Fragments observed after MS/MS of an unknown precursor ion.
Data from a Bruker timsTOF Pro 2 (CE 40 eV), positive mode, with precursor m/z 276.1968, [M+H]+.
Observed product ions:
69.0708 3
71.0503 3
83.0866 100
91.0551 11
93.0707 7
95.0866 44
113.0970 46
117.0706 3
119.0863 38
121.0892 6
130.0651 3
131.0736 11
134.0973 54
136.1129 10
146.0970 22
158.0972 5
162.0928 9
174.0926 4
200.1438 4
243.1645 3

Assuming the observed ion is [M+H]+, M is 276.1968 - 1.0073 = 275.1895 Da.
7 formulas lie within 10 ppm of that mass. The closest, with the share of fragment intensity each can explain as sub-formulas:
C14H26FNO3 -0.5 ppm, 52%
C17H25NO2 +3.6 ppm, 100%
C14H29NO2S -8.6 ppm, 51%
C10H22FN7O +9.2 ppm, 63%
C12H23F2N5 -9.6 ppm, 48%
C17H25NO2 accounts for m/z 243.1645 as C16H21NO+, something the runner-up C10H22FN7O cannot do.
C17H25NO2 (+3.6 ppm, RDBE 6) gives the best fit to the product ions.
With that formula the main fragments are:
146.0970 C10H12N+, loss of C7H14O2
136.1129 C9H14N+, loss of C8H12O2
134.0973 C9H12N+, loss of C8H14O2
131.0736 C9H9N+, loss of C8H17O2
119.0863 C9H11+, loss of C8H15NO2
113.0970 C7H13O+, loss of C10H13NO
95.0866 C7H11+, loss of C10H15NO2
91.0551 C7H7+, loss of C10H19NO2
83.0866 C6H11+, loss of C11H15NO2
Structural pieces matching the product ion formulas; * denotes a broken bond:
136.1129 *Nc1c(C)cc(C)cc1C
134.0973 *Nc1c(C)cc(C)cc1C
119.0863 *c1c(C)cc(C)cc1C
113.0970 *C1OCCC1C(C)C
Annotation: Cc1cc(C)c(NC(=O)C2OCCC2C(C)C)c(C)c1, C17H25NO2
